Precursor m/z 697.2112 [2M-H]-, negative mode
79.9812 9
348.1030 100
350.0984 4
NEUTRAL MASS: 349.1096
FORMULA: C16H19N3O4S
SMILES: NS(=O)(=O)c1cc(C(=O)N2CCCCCC2c2ccncc2)co1
INSTRUMENT: Bruker timsTOF Pro 2
COLLISION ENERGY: 40 eV
CCS: 247.3
